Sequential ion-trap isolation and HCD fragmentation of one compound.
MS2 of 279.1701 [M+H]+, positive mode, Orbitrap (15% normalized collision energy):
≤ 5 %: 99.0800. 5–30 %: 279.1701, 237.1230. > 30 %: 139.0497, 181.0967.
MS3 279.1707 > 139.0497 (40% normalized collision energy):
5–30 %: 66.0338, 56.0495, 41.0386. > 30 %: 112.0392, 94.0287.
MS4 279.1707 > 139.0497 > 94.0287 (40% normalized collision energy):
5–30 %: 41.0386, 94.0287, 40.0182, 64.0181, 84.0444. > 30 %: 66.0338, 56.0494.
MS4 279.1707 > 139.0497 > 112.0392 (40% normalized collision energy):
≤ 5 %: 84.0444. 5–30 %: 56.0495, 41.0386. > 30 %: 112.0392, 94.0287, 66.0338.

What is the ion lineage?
C15H23N2O3+ -(C9H16O)-> C6H7N2O2+ -(CH3NO)-> C5H4NO+
C15H23N2O3+ -(C9H16O)-> C6H7N2O2+ -(CHN)-> C5H6NO2+
{"formula": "C15H22N2O3", "smiles": "O1CCC(C)(NC(=O)c2cccc(OC(C)C)n2)CC1"}
